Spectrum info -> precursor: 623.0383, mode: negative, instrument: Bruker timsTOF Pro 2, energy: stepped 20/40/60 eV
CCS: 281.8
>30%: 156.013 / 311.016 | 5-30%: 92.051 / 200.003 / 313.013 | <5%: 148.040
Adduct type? [2M-H]-
What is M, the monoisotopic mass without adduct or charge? 312.0238
Provide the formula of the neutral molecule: C12H12N2O4S2
Write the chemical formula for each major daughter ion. 311.016 C12H11N2O4S2-; 200.003 C7H6NO4S-; 156.013 C6H6NO2S-
Best-matching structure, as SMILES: Cc1ncc(CNS(=O)(=O)c2ccc(C(=O)O)cc2)s1
